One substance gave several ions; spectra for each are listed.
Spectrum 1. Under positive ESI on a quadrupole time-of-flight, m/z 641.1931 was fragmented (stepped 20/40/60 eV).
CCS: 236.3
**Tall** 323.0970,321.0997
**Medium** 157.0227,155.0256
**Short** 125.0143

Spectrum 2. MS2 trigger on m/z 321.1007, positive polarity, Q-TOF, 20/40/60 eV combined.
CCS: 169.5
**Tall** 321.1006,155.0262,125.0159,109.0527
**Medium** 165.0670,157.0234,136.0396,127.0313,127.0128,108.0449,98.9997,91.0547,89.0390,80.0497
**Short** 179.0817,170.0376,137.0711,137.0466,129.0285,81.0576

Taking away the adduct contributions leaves 320.0929 from 641.1931 as [2M+H]+, 320.0934 from 321.1007 as [M+H]+.
1. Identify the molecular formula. C16H17ClN2O3
2. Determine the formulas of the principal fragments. from the [M+H]+ precursor, 155.0262 C8H8ClO+, 125.0159 C7H6Cl+, 91.0547 C7H7+, 89.0390 C7H5+, 80.0497 C5H6N+
3. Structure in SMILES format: COc1ccc(Cl)cc1CN(C)C(=O)c1ccn(C)c(=O)c1
